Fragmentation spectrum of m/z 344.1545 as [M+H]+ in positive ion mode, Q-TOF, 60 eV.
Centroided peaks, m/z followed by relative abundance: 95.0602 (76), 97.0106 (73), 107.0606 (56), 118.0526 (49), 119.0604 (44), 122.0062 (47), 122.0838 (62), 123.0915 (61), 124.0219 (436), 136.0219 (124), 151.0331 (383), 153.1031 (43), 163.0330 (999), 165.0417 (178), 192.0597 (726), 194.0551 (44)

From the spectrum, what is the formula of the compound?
C17H21N5OS
Structure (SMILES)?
Cc1nc(NCC2CCOC2c2ccnn2C)c2c(C)csc2n1
